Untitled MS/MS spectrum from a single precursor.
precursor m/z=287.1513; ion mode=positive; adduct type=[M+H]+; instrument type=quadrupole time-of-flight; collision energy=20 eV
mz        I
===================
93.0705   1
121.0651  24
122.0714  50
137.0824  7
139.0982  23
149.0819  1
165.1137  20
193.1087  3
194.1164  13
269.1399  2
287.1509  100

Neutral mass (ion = [M+H]+): 287.1513 - 1.0073 = 286.1440 Da.
Of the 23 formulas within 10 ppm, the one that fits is C15H18N4O2 (+3.7 ppm, RDBE 9).
Main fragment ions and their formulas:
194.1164 C11H16NO2+, loss of C4H3N3
193.1087 C9H13N4O+, loss of C6H6O
165.1137 C8H13N4+, loss of C7H6O2
139.0982 C6H11N4+, loss of C9H8O2
137.0824 C6H9N4+, loss of C9H10O2
122.0714 C6H8N3+, loss of C9H11NO2
121.0651 C8H9O+, loss of C7H10N4O
Which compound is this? 2-phenoxy-N-{5H,6H,7H,8H-[1,2,4]triazolo[1,5-a]pyridin-8-yl}propanamide, C15H18N4O2, SMILES CC(Oc1ccccc1)C(=O)NC1CCCn2ncnc21.
Why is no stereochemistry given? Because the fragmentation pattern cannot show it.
